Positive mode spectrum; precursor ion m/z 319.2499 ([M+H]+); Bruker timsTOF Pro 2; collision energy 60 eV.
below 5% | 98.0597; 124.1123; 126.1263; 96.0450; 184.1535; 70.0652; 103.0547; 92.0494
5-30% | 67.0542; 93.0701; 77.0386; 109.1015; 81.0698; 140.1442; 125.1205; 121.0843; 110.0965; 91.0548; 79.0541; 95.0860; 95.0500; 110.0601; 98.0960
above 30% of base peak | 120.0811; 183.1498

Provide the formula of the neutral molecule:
C18H30N4O
What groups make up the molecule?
tertiary amine, urea, pyridine, piperidine
Resolved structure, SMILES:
c1cc(CNC(=O)NCC2N(C)CCCC2(C)C)nc(C)c1C
